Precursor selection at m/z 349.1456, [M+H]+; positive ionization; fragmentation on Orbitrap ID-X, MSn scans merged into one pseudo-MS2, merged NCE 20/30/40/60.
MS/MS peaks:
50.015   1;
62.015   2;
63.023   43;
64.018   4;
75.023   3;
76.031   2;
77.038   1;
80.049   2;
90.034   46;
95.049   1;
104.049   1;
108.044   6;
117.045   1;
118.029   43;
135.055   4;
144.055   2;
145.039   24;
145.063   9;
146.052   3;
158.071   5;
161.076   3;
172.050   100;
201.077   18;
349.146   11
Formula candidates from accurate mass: C12H18F6N4O (-0.5 ppm), C13H25N4O3PS (-0.5 ppm), C10H24N2O11 (+0.9 ppm), C20H17FN4O (-0.9 ppm), C10H23F2N4O5P (+2.6 ppm); 38 CHNOPSFCl formulas within 5 ppm. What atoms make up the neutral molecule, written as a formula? C20H17FN4O. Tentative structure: O=C(c1ccc(-n2cncn2)cc1)N1CC=C(c2ccc(F)cc2)CC1.
